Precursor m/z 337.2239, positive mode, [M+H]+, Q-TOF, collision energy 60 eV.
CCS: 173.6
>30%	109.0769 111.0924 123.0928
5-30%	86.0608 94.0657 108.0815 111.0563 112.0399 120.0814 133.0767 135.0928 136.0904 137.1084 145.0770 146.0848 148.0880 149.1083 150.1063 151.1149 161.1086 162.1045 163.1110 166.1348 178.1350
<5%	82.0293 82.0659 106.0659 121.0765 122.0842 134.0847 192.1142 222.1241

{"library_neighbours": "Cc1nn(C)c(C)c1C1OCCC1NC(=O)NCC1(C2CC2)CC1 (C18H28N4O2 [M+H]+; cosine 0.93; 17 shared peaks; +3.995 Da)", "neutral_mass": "336.2161", "formula": "C17H28N4O3", "fragments": "161.1086 C10H13N2+, 149.1083 C9H13N2+, 137.1084 C8H13N2+, 135.0928 C8H11N2+, 123.0928 C7H11N2+, 111.0924 C6H11N2+, 109.0769 C6H9N2+, 86.0608 C4H8NO+", "groups": "urea; pyrazole", "smiles": "Cc1nn(C)c(C)c1C1OCCC1NC(=O)NC(C)C1CCOC1"}
